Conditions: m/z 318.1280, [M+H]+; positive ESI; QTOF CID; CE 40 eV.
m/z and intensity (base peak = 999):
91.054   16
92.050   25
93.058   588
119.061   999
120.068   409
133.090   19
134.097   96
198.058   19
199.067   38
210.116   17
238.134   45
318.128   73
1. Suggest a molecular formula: C16H19N3O2S
2. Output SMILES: Cc1ccc(S(=O)(=O)N2CCc3cnccc32)cc1N(C)C
